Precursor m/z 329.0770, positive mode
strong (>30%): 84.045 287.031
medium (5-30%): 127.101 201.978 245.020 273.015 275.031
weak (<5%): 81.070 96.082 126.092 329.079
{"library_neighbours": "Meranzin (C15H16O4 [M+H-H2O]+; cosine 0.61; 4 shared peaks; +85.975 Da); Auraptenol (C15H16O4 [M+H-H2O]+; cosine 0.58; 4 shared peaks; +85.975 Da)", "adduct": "[M+H]+", "neutral_mass": "328.0693", "formula": "C14H14F2N2O3S", "smiles": "N#Cc1cc(F)c(S(=O)(=O)N2CCOC(C3CC3)C2)c(F)c1", "instrument": "Bruker timsTOF Pro 2", "collision_energy": "20 eV", "ccs": "164.2"}
